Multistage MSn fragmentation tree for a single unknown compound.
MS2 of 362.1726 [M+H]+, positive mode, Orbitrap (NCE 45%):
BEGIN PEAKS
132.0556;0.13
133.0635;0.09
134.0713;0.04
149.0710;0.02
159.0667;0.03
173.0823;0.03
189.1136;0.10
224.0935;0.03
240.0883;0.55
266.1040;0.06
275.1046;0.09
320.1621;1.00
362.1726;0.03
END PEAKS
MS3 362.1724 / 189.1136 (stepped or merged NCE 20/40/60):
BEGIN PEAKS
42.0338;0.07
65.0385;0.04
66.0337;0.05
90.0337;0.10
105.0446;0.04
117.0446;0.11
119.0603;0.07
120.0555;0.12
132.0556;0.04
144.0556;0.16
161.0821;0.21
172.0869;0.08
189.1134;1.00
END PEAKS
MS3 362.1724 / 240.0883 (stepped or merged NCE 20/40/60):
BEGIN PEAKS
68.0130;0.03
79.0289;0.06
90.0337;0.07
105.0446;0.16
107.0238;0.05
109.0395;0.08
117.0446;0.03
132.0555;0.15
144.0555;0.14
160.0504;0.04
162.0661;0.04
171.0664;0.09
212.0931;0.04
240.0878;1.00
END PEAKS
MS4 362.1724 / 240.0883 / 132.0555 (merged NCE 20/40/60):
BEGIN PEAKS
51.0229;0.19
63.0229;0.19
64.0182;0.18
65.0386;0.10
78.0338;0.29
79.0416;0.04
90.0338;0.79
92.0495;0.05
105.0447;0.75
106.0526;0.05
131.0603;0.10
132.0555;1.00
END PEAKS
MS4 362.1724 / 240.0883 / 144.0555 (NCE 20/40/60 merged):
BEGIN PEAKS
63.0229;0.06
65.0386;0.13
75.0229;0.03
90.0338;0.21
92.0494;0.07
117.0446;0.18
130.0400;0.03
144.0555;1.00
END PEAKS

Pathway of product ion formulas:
C19H20N7O+, minus C9H7N3O gives C10H13N4+
C19H20N7O+, minus C7H10N2 gives C12H10N5O+, minus C5H4N2O gives C7H6N3+
C19H20N7O+, minus C7H10N2 gives C12H10N5O+, minus C4H4N2O gives C8H6N3+
Formula	C19H19N7O
Smiles	CCn1cc(C2CC(=O)Nc3c2c(C)nn3-c2nc3ccccc3[nH]2)cn1
Name	1-(1H-1,3-BENZODIAZOL-2-YL)-4-(1-ETHYL-1H-PYRAZOL-4-YL)-3-METHYL-1H,4H,5H,6H,7H-PYRAZOLO[3,4-B]PYRIDIN-6-ONE
